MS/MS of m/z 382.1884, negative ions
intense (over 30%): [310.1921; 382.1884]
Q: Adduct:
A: [M-H]-
Q: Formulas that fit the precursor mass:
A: C20H25N5O3 (-0.2 ppm), C12H27ClFN9O2 (-0.9 ppm), C15H25F4N5O2 (+3.2 ppm); 26 CHNOPSFCl formulas within 5 ppm
Q: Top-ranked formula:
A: C20H25N5O3
Q: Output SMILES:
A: CC1CCCN(C(=O)C(Cc2cn(-c3cncc(C(=O)O)c3)nn2)C2CC2)C1
Q: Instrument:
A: Orbitrap ID-X
Q: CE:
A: 20% (normalized)
